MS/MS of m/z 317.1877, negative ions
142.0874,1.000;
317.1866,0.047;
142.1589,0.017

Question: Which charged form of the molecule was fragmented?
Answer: [M-H]-
Question: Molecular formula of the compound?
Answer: C18H26N2O3
Question: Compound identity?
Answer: 5-methyl-1-[(2-methyl-2-phenylpropyl)carbamoyl]piperidine-3-carboxylic acid
Question: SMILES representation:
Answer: C1(C)CC(C(=O)O)CN(C(=O)NCC(C)(C)c2ccccc2)C1
Question: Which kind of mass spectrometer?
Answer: Bruker timsTOF Pro 2
Question: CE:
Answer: 20 eV
Question: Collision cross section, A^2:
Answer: 178.6
